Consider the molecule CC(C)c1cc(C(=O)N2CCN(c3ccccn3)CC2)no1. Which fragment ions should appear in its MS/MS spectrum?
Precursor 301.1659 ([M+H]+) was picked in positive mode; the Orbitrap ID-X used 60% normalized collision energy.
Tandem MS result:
41.038 (7) = C3H5+
43.054 (11) = C3H7+
45.033 (10)
70.028 (10) = C3H4NO+
78.034 (7) = C5H4N+
94.065 (12) = C6H8N+
95.060 (39) = C5H7N2+
96.044 (39) = C5H6NO+
107.060 (8) = C6H7N2+
119.060 (23) = C7H7N2+
120.068 (5) = C7H8N2+
121.076 (100) = C7H9N2+
132.068 (7) = C8H8N2+
133.076 (7) = C8H9N2+
137.071 (43) = C7H9N2O+
147.092 (18) = C9H11N2+
148.087 (14) = C8H10N3+
156.065 (58)
181.097 (9) = C9H13N2O2+
190.098 (5) = C10H12N3O+
